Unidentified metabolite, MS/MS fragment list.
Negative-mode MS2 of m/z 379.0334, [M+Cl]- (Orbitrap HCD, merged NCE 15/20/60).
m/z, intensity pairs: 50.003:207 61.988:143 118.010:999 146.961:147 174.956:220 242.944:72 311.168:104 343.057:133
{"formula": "C14H14F2N2O4S", "smiles": "O=S(=O)(NCc1cc(C(F)F)on1)c1ccc2c(c1)CCCO2"}
